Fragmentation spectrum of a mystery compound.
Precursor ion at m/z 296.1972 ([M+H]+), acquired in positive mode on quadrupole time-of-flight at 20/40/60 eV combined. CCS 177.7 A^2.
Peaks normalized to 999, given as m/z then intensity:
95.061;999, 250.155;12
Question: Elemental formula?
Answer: C15H25N3O3
Question: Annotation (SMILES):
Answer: CCOC1(C)CCN(C(=O)COCc2ccnn2C)CC1
